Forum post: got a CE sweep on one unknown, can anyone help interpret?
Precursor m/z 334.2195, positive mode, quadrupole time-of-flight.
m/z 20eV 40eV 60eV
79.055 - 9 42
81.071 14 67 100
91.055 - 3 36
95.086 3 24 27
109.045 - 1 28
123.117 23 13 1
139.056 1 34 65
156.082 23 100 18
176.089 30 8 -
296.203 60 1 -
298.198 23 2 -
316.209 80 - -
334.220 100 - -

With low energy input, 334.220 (C17H30F2NO3+) is the prominent product ion; with high energy input, 81.071 (C6H9+) is.
1. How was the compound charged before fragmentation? [M+H]+
2. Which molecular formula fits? C17H29F2NO3
3. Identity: N-(1-cyclohexyl-3-hydroxypropyl)-2,2-difluoro-2-(1-hydroxycyclohexyl)acetamide
4. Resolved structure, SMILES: O=C(NC(CCO)C1CCCCC1)C(F)(F)C1(O)CCCCC1
